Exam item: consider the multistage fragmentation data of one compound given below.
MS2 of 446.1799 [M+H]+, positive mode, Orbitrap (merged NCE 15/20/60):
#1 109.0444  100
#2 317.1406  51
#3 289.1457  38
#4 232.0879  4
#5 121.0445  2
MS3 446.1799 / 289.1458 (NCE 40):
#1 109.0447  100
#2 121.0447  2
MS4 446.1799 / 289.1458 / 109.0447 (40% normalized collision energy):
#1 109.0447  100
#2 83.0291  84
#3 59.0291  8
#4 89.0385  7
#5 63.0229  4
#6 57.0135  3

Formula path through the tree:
C22H23F3N5O2+, minus C7H5F2NO gives C15H18FN4O+, minus C8H12N4O gives C7H6F+
Q: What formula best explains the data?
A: C22H22F3N5O2
Q: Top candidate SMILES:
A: CCc1c(C(=O)N(CC)CC(=O)Nc2c(F)cccc2F)nnn1Cc1ccc(F)cc1
